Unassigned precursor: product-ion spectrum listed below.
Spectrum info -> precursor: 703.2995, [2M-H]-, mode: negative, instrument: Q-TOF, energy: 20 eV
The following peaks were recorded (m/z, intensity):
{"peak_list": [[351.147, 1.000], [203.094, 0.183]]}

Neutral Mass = 352.1535
Precursor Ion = C38H39N8O6-
Fragments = 351.147 C19H19N4O3-; 203.094 C10H11N4O-
Formula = C19H20N4O3
Rdbe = 12
Groups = carboxylic acid, amide, benzene ring, pyridine, pyrazole
Smiles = CC(C)n1ncc2cc(C(=O)NCC(C(=O)O)c3ccccc3)cnc21
